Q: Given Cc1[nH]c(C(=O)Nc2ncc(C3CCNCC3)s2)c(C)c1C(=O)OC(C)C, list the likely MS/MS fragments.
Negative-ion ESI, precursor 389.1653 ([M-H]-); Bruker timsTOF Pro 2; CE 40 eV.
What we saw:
**Abundant, 30-100%** 182.0753,180.1026
**Less abundant, 5-30%** 97.9949,389.1656,248.1043,94.0664,155.0645,138.0556
**Low abundance, 0-5%** 303.1279,347.1185,137.0479,99.0030
